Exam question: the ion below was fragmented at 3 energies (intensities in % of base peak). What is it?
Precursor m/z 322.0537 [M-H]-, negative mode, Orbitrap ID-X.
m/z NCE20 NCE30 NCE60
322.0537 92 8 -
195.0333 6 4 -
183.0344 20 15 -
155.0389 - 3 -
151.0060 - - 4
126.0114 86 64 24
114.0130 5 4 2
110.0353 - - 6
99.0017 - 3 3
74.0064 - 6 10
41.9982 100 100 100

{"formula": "C13H14ClN5OS", "smiles": "Cc1nnc(N2CC(NC(=O)Nc3cccc(Cl)c3)C2)s1", "name": "1-(3-Chlorophenyl)-3-[1-(5-methyl-1,3,4-thiadiazol-2-yl)azetidin-3-yl]urea"}
